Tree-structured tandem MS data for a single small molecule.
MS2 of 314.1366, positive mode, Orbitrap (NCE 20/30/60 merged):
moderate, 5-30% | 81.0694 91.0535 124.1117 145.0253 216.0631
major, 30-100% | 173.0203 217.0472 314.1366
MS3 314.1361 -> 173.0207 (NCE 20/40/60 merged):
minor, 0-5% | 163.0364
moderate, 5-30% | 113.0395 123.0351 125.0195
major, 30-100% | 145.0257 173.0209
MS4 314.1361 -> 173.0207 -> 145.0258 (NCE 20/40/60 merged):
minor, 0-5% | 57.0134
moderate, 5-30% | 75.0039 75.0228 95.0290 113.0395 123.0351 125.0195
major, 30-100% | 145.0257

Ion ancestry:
C16H19F3NO2+ -(C8H15NO)-> C8H4F3O+ -(CO)-> C7H4F3+
1. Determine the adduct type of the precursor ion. [M+H]+
2. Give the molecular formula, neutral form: C16H18F3NO2
3. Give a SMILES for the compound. O=C(c1ccc(C(F)(F)F)cc1)N1CCOC2CCCCC21
